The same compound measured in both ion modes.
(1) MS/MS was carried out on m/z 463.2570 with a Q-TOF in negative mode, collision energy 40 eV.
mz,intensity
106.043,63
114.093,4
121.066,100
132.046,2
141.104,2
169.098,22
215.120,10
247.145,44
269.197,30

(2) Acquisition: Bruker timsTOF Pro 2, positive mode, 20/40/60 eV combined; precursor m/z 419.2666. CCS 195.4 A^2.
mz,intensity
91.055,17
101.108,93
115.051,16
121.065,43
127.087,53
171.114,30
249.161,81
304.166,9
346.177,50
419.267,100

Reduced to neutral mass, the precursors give 418.2588 from 463.2570 as [M+HCOO]-, 418.2593 from 419.2666 as [M+H]+.
1. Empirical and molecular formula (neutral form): C22H34N4O4
2. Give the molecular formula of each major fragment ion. from the [M+H]+ precursor, 346.177 C18H24N3O4+, 249.161 C14H21N2O2+, 127.087 C6H11N2O+, 121.065 C8H9O+, 101.108 C5H13N2+
3. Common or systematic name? N-(butan-2-yl)-3-({4-[2-(2-methoxyphenyl)acetyl]-1,4-diazepane-1-carbonyl}amino)propanamide
4. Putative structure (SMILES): CCC(C)NC(=O)CCNC(=O)N1CCCN(C(=O)Cc2ccccc2OC)CC1
